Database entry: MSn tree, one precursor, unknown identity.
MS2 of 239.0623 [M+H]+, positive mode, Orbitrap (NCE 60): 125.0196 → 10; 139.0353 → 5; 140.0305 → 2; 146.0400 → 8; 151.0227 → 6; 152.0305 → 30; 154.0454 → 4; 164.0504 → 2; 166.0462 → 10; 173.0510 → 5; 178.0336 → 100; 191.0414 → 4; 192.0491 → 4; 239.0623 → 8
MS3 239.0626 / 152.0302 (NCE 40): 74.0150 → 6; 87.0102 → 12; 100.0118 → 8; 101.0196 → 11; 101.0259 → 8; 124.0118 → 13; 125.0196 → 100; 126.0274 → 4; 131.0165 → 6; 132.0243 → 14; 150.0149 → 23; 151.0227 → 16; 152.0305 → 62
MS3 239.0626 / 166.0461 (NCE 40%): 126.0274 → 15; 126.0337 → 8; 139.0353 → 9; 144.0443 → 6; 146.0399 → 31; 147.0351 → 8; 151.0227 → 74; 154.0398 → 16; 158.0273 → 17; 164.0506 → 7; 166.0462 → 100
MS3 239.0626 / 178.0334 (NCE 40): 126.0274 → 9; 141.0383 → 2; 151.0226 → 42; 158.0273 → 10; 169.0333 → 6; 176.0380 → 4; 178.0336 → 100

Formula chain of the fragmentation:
C11H9F2N2O2+, minus C2H5O2 gives C9H4F2N2+
Formula: C11H8F2N2O2
Smiles: Cc1cc(C(=O)O)nn1-c1ccc(F)cc1F
